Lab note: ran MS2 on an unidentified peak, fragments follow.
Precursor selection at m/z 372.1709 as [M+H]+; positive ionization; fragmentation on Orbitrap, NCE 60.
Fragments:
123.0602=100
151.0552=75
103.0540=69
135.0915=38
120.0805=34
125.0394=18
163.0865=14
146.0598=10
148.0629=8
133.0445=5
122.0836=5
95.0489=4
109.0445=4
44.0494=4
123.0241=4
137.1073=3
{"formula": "C20H22FN3O3", "groups": "amide; urea; benzene ring; aryl fluoride", "smiles": "CC(=O)Nc1c(C)cc(NC(=O)NC2COc3ccc(F)cc3C2)cc1C"}
